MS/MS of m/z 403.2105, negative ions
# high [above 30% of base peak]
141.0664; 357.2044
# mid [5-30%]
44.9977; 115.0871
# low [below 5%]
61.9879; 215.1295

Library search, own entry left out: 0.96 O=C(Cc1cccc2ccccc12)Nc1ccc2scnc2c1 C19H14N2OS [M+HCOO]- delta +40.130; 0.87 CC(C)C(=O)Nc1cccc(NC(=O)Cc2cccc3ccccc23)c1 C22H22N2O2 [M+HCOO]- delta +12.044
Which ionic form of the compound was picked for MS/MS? [M+HCOO]-
Possible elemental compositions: C10H28ClFN10O (+0.8 ppm), C15H27FN6O3 (-1.6 ppm), C18H26N6O2 (+1.6 ppm), C10H30N8O4S (+3.4 ppm); 17 CHNOPSFCl formulas within 5 ppm
Composition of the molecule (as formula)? C18H26N6O2
So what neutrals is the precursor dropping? CH2O2 (formic acid from the adduct) to 357.2044
From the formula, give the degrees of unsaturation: 9
Assigned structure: CCCc1c(NC(=O)NC(CCC)C(N)=O)cnn1-c1cc(C)ccn1
MS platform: Orbitrap ID-X
CE: NCE 15%
